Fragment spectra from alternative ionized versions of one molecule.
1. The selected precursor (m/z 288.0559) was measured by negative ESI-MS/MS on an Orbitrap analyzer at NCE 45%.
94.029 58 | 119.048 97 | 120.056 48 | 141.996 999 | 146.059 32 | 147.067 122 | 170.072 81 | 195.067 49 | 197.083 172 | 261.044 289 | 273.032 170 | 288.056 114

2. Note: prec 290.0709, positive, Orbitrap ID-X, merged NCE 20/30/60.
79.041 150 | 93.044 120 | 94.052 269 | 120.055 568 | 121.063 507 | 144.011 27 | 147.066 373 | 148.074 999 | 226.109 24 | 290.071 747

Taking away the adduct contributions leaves 289.0632 from 288.0559 as [M-H]-; 289.0636 from 290.0709 as [M+H]+.
Neutral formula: C12H11N5O2S. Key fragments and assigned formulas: from the [M-H]- precursor, 273.032 C11H7N5O2S-; 147.067 C7H7N4-; 141.996 C5H4NO2S-; 120.056 C6H6N3-; 119.048 C6H5N3-. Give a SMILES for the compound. Cc1cnn2cc(NS(=O)(=O)c3cccnc3)cnc12.
